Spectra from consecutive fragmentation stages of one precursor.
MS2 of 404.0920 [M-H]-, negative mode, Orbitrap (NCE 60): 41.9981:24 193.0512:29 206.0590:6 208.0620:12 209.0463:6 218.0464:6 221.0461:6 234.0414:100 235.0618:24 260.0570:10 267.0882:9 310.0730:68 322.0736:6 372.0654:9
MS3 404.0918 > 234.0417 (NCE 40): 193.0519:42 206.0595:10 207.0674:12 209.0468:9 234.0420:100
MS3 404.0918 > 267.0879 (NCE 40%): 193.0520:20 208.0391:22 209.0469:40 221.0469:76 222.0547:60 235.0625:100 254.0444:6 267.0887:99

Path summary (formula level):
C21H15ClN5O2- -(C9H11ClO)-> C12H4N5O-
C21H15ClN5O2- -(C7H4ClN)-> C14H11N4O2-
formula	C21H16ClN5O2
smiles	COCCn1c(NC(=O)c2ccccc2Cl)c(C#N)c2nc3ccccc3nc21
